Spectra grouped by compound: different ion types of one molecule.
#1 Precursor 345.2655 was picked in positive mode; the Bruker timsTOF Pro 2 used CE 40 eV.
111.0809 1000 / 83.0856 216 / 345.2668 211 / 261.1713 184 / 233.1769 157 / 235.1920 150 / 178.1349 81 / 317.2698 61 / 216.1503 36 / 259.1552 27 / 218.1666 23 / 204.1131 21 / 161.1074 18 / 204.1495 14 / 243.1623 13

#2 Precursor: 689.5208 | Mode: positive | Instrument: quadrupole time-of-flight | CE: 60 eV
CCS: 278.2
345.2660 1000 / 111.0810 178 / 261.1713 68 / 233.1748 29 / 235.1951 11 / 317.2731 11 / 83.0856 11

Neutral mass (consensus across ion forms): 344.2582 from 345.2655 as [M+H]+, 344.2568 from 689.5208 as [2M+H]+
{"formula": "C20H32N4O", "fragments": "from the [2M+H]+ precursor, 345.2660 C20H33N4O+, 261.1713 C14H21N4O+, 111.0810 C7H11O+", "smiles": "CCCC1(C(=O)N2CCC(c3cc(C4CCNCC4)n[nH]3)CC2)CC1"}
